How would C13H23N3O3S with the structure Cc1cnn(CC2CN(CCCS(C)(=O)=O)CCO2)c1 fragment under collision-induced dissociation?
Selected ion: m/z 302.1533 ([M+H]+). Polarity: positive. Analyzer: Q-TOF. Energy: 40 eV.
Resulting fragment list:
Tall [>30%]: 121.0323 [C4H9O2S+]; 121.0766 [C7H9N2+]; 139.0871 [C7H11N2O+]. Medium [5-30%]: 95.0609 [C5H7N2+]; 109.0767 [C6H9N2+]; 140.1077 [C8H14NO+]; 164.0745 [C6H14NO2S+]; 220.1007 [C9H18NO3S+]; 302.1541 [C13H24N3O3S+]. Short [<5%]: 83.0614 [C4H7N2+]; 84.0819 [C5H10N+]; 94.0656 [C6H8N+]; 98.0969 [C6H12N+]; 99.0684 [C5H9NO+]; 112.0762 [C6H10NO+]; 137.0716 [C7H9N2O+].
CCS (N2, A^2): 169.2
